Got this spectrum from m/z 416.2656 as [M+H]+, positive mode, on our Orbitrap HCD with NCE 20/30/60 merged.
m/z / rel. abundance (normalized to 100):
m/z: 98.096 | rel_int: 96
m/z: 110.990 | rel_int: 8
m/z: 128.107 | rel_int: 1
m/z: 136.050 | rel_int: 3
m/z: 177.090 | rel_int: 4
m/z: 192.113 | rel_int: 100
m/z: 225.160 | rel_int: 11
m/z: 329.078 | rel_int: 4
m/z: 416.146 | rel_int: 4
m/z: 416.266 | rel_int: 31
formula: C22H33N5O3
groups: urea; piperidine; imidazole
smiles: CC(C)(C)c1cn2nc(OCC3CCN(C(=O)NC4CCOCC4)CC3)ccc2n1
